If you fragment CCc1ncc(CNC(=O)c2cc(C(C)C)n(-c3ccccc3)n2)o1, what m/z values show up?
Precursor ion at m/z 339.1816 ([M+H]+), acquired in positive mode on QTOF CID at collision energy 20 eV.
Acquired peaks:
strong (>30%): 213.103 230.129 266.130 283.156 339.182
medium (5-30%): 110.061 231.124 254.129 265.146
weak (<5%): 242.129
Ion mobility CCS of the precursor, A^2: 196.4
